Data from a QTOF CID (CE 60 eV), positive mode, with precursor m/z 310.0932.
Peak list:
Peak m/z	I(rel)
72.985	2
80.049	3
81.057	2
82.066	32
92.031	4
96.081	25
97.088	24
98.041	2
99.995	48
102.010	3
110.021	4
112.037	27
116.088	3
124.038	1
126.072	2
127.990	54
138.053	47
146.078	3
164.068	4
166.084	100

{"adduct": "[M+H]+", "formula": "C12H15ClF3N3O", "smiles": "CN1CC(NC(=O)c2cc(Cl)c[nH]2)CCC1C(F)(F)F"}
